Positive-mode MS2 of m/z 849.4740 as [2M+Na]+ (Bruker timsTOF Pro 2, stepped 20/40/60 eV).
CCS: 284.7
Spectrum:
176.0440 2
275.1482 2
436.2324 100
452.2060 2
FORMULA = C22H31N5O3
FRAGMENTS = 436.2324 C22H31N5NaO3+
RDBE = 10
NAME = N-[2-(5-{3-[(cyclohexylcarbamoyl)amino]propyl}-1,2,4-oxadiazol-3-yl)propan-2-yl]benzamide
SMILES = CC(C)(NC(=O)c1ccccc1)c1noc(CCCNC(=O)NC2CCCCC2)n1
